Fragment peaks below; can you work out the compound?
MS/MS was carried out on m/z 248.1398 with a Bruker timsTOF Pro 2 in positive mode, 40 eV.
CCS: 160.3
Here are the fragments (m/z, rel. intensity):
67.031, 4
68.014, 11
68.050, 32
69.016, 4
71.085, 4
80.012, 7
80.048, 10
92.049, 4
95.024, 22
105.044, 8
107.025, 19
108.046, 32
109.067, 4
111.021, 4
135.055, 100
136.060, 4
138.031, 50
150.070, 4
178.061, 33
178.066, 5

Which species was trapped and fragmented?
[M+H]+
Which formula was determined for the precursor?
C13H18N3O2+
What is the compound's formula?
C13H17N3O2
Substructures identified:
nitrile; pyrimidine
Elucidated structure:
CC(C)CCn1c(=O)c(C#N)cn(C2CC2)c1=O
